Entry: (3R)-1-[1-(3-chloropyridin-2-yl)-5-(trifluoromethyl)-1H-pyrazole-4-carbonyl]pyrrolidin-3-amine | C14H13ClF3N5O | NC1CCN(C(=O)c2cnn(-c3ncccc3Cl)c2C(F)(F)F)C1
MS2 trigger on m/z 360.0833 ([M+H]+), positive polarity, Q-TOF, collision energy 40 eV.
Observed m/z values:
111.996   17.6
179.002   13.7
206.994   3.2
231.007   4.9
246.005   9.8
253.994   26.5
272.034   2.6
273.999   100.0
